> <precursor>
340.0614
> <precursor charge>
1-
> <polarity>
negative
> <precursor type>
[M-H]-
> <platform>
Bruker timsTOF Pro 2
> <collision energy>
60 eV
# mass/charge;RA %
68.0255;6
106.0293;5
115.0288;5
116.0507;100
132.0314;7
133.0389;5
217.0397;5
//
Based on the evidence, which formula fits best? C16H12ClN5O2. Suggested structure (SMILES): c1ccc(C(=O)Nc2ccc(Cl)c(C(N)=O)c2)cc1-n1ccnn1. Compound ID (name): 2-chloro-5-[3-(1H-1,2,3-triazol-1-yl)benzamido]benzamide.
